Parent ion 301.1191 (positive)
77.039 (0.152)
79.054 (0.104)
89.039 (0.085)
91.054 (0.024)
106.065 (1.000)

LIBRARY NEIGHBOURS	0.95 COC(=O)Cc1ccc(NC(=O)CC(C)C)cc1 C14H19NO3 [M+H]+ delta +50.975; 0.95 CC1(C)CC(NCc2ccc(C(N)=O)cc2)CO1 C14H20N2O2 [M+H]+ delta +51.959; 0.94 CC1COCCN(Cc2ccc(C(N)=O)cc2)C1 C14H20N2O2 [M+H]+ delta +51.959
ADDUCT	[M+H]+
CANDIDATE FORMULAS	C9H13F5N6 (-1.2 ppm), C8H18ClFN6O3 (+1.8 ppm), C16H16N2O4 (+2.7 ppm), C14H21FN2S2 (-4.0 ppm); 41 CHNOPSFCl formulas within 10 ppm
FORMULA	C16H16N2O4
PRECURSOR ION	C16H17N2O4+
DIAGNOSTIC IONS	91.054 = benzyl/tropylium, 77.039 = phenyl
GROUPS	ester, amide, benzene ring, pyridine
SMILES	CCOc1ncccc1C(=O)OCc1ccc(C(N)=O)cc1
INSTRUMENT	Bruker timsTOF Pro 2
COLLISION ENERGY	60 eV
CCS	171.8
